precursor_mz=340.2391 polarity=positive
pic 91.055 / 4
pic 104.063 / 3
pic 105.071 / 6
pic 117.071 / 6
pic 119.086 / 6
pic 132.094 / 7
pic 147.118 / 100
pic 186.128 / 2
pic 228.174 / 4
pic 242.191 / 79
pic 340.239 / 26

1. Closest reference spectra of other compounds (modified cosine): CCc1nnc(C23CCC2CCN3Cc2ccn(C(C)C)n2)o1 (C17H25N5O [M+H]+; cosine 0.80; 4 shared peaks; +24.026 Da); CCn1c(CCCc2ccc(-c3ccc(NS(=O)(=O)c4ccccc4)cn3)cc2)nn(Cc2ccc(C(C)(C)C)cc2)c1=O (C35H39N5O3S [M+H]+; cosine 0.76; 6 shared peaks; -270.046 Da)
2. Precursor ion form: [M+H]+
3. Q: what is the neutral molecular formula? C21H29N3O
4. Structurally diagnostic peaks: 91.055 = benzyl/tropylium
5. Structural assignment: CCc1nnc(C23CCC2CCN3Cc2cccc(C(C)(C)C)c2)o1
6. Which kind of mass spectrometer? Bruker timsTOF Pro 2
7. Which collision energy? stepped 20/40/60 eV
8. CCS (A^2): 188.2
